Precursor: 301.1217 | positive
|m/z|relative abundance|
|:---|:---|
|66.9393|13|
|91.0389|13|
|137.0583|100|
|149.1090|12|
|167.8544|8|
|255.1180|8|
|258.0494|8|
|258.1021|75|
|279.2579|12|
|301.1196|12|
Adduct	[M+H]+
Formula	C14H13FN6O
Rdbe	11
Groups	benzene ring; aryl fluoride
Smiles	Cc1cc(-c2nnn(Cc3noc(C4CC4)n3)n2)ccc1F
Name	2-[(5-cyclopropyl-1,2,4-oxadiazol-3-yl)methyl]-5-(4-fluoro-3-methylphenyl)-2H-1,2,3,4-tetrazole
Instrument	Bruker timsTOF Pro 2
Collision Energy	stepped 20/40/60 eV
Ccs	254.3
